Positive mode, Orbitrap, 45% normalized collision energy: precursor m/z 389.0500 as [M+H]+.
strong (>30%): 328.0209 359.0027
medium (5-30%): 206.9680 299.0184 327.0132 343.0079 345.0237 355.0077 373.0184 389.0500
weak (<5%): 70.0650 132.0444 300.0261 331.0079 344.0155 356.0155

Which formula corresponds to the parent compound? C18H17BrN2O3. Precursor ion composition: C18H18BrN2O3+. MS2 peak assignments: 373.0184 C17H14BrN2O3+; 359.0027 C16H12BrN2O3+; 328.0209 C16H13BrN2O+; 299.0184 C15H12BrN2+; 206.9680 C9H6BrN+. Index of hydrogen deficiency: 11. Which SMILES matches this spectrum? COc1cc(Nc2ccnc3ccc(Br)cc23)cc(OC)c1OC. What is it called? SGC-GAK-1.
